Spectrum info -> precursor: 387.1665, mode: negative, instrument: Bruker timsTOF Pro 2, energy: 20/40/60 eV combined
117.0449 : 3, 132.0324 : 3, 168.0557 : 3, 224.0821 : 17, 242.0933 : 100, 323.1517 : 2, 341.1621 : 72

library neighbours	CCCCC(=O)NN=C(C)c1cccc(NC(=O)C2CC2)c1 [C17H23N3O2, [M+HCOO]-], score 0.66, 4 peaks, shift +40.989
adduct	[M+HCOO]-
formula	C18H22N4O3
fragments	341.1621 C18H21N4O3-; 242.0933 C13H12N3O2-; 224.0821 C13H10N3O-; 168.0557 C10H6N3-
smiles	O=C(c1ccc2cncn2c1)N1CCCC(O)(C(=O)N2CCCC2)C1
name	1-{imidazo[1,5-a]pyridine-6-carbonyl}-3-(pyrrolidine-1-carbonyl)piperidin-3-ol
